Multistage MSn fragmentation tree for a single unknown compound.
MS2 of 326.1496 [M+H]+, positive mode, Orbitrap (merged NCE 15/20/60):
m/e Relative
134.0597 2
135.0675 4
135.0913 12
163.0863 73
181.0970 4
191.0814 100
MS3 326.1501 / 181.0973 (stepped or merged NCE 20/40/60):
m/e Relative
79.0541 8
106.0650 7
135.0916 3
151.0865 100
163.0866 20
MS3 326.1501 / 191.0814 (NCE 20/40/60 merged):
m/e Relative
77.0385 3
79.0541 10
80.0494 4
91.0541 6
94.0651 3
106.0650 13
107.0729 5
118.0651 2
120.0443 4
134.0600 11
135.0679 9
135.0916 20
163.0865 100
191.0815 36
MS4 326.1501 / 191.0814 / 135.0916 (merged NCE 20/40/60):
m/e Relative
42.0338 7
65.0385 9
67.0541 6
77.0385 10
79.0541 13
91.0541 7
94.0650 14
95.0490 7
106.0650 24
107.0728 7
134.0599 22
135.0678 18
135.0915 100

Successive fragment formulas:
C18H20N3O3+, minus C8H9NO gives C10H11N2O2+, minus C2O2 gives C8H11N2+
Proposed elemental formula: C18H19N3O3. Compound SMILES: CC(=O)c1ccc(NC(=O)Cn2nc3c(cc2=O)CCCC3)cc1.
